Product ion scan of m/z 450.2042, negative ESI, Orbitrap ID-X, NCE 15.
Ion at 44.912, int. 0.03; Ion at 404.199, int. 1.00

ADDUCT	[M+HCOO]-
FORMULA	C21H28FN3O4
FRAGMENTS	404.199 C21H27FN3O4-
SMILES	CC1CC(C)CC2(C1)NC(=O)N(CC(=O)NC(C)C(O)c1ccc(F)cc1)C2=O
